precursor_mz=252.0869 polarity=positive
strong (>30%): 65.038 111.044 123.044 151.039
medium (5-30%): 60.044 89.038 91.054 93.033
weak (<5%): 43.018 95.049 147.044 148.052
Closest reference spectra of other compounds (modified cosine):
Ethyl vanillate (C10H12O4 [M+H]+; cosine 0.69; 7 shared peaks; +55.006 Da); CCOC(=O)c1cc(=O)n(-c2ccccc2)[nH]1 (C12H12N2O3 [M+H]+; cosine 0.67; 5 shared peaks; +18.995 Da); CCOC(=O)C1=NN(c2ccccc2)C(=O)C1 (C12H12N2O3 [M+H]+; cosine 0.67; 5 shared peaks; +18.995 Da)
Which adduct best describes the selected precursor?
[M+H]+
Formulas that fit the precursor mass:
C12H13NO5 (+1.0 ppm), C10H15F2NO2S (+1.9 ppm), C13H17NS2 (-2.5 ppm), C13H9N5O (-4.3 ppm); 7 CHNOPSFCl formulas within 5 ppm
Top-ranked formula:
C12H13NO5
What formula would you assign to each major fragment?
151.039 C8H7O3+; 123.044 C7H7O2+; 65.038 C5H5+
Identify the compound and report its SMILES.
CC(=O)NC(CC(=O)O)c1ccc2c(c1)OCO2
Instrument:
Orbitrap ID-X
CE:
60% (normalized)
